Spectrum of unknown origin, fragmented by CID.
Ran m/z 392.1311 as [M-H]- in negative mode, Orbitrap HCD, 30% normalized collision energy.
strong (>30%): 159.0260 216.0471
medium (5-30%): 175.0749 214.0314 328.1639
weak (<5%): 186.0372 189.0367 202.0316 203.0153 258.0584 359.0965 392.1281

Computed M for [M-H]-: 392.1311 + 1.0073 = 393.1384
Mass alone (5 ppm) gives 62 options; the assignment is C23H23NO3S, error -3.8 ppm, RDBE 13.
Here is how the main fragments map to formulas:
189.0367 C11H9OS-, loss of C12H13NO2
175.0749 C11H11O2-, loss of C12H11NOS
159.0260 C10H7S-, loss of C13H15NO3
Product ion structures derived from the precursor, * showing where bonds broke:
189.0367 *C(=O)c1ccc(-c2ccsc2)cc1
175.0749 *C1(O)CCCc2cc(OC)ccc21
159.0260 *c1ccc(-c2ccsc2)cc1
In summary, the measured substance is COc1ccc2c(c1)CCCC2(O)CNC(=O)c1ccc(-c2ccsc2)cc1, of composition C23H23NO3S.
